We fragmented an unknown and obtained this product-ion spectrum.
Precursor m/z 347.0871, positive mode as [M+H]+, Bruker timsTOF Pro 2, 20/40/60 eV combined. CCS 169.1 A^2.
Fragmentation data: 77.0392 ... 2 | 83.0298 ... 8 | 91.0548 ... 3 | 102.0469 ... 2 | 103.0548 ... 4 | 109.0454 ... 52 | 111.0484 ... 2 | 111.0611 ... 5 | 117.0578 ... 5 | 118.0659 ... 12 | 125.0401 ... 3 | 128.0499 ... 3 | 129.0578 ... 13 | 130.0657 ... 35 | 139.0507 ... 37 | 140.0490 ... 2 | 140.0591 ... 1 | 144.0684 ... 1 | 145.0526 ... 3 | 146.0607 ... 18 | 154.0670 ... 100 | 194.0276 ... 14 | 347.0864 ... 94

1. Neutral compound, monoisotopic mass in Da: 346.0787
2. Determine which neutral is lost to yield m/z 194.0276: C8H8FNO
3. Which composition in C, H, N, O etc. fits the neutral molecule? C17H15FN2O3S
4. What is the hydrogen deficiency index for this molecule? 11
5. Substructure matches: methoxy, sulfonamide, benzene ring, pyridine, aryl fluoride
6. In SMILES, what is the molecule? COc1ccc(F)cc1CNS(=O)(=O)c1cnc2ccccc2c1
